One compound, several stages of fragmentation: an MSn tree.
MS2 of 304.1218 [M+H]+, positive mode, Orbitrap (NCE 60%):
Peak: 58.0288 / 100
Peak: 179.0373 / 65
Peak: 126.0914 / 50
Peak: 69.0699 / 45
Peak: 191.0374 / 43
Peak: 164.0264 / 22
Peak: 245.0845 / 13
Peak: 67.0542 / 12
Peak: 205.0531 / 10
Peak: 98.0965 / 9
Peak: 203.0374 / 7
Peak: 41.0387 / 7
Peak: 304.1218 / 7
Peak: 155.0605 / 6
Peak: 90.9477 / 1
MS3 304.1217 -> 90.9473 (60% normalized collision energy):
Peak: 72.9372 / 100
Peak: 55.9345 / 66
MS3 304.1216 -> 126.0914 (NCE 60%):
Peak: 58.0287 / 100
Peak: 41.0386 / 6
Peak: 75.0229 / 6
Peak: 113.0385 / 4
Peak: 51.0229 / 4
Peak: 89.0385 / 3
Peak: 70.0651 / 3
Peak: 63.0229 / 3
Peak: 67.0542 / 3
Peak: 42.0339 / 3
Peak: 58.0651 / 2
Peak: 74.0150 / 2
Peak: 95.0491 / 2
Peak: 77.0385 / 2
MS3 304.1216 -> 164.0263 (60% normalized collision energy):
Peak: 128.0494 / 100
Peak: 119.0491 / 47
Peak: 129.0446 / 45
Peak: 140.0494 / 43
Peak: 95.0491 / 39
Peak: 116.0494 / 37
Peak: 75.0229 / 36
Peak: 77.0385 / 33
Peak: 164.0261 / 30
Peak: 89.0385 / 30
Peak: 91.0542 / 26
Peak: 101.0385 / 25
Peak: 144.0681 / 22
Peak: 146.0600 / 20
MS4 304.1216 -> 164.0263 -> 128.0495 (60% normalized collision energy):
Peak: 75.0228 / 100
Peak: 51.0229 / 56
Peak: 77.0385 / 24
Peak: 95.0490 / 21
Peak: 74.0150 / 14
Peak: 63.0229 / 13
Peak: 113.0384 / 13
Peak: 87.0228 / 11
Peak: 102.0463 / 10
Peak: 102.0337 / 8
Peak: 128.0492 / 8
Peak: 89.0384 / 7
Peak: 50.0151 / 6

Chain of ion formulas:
C16H19ClN3O+ -(C9H7ClN2)-> C7H12NO+
C16H19ClN3O+ -(C7H12N2O)-> C9H7ClN+ -(ClH)-> C9H6N+
FORMULA	C16H18ClN3O
SMILES	CNC(=O)C1CCN(c2ccnc3c(Cl)cccc23)CC1
